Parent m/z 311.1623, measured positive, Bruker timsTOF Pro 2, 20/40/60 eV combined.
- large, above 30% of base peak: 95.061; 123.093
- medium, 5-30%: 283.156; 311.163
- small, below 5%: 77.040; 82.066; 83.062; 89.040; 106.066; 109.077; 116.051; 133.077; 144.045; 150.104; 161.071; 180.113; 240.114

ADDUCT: [M+H]+
FORMULA: C16H18N6O
SMILES: Cc1cc(CC(C)NC(=O)c2cn(-c3ccccc3)nn2)n[nH]1
